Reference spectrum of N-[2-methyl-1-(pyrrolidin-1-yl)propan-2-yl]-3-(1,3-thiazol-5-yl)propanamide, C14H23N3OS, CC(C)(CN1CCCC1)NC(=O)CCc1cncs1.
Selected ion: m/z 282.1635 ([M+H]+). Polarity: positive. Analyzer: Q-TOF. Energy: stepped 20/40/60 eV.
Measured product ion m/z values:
**5-30%** 72.0810 [C4H10N+]	96.0813 [C6H10N+]	98.0065 [C4H4NS+]	139.0331 [C6H7N2S+]	157.0437 [C6H9N2OS+]
**above 30% of base peak** 126.1285 [C8H16N+]	211.0906 [C10H15N2OS+]	282.1639 [C14H24N3OS+]
CCS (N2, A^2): 161.4
